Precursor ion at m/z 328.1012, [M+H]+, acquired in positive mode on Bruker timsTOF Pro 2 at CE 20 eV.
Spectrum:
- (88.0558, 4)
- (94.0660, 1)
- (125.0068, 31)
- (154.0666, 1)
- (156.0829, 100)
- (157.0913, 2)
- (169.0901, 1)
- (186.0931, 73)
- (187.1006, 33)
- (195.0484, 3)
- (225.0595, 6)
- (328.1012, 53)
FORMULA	C15H18FNO4S
GROUPS	amide; benzene ring
SMILES	O=C(N1CC(F)C1)C1(S(=O)(=O)c2ccccc2)CCOCC1
